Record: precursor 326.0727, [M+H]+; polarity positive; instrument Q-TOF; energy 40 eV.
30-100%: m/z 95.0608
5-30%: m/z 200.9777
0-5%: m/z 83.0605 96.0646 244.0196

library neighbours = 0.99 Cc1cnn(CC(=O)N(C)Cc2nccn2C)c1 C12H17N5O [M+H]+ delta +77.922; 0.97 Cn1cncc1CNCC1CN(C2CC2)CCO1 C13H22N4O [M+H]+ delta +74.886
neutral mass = 325.0652
candidate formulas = C14H16ClN3O2S (+0.8 ppm), C10H15NO11 (+2.8 ppm), C9H16ClF4N3OS (+4.8 ppm), C11H17Cl2F4NO (+9.5 ppm), C11H11F4N3O4 (-9.7 ppm); 80 CHNOPSFCl formulas within 10 ppm
formula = C14H16ClN3O2S
smiles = CN(Cc1ccnn1C)C1CS(=O)(=O)c2ccc(Cl)cc21
